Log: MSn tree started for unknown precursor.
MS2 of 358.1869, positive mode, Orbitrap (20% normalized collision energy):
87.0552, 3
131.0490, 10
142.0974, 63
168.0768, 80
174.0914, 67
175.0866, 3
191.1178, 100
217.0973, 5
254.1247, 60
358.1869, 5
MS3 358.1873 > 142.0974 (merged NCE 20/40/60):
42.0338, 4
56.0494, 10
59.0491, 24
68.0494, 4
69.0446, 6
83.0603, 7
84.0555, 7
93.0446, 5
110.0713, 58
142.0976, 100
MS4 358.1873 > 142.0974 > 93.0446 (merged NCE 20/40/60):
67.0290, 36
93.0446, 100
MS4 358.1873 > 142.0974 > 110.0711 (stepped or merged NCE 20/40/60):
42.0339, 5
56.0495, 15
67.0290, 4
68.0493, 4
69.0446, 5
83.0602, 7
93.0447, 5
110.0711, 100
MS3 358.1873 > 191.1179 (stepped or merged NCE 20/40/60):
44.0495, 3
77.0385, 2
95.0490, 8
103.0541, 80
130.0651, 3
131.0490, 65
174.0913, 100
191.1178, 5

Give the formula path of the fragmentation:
C18H24N5O3+ -(C12H12N2O2)-> C6H12N3O+ -(CH7NO)-> C5H5N2+
C18H24N5O3+ -(C12H12N2O2)-> C6H12N3O+ -(CH4O)-> C5H8N3+
C18H24N5O3+ -(C7H9N3O2)-> C11H15N2O+
What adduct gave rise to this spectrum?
[M+H]+
Q: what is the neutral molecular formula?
C18H23N5O3
Structure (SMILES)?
COCCn1ccc(NC(=O)N2CCNC(=O)CC2c2ccccc2)n1
